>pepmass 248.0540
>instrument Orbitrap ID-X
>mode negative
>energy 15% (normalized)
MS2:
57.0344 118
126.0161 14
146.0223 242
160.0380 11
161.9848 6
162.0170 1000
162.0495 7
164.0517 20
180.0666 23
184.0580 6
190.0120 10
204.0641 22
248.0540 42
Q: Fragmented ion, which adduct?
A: [M-H]-
Q: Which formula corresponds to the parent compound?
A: C10H10F3NO3
Q: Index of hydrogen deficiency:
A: 5
Q: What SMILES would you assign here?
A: CC(C)Oc1nc(C(F)(F)F)ccc1C(=O)O
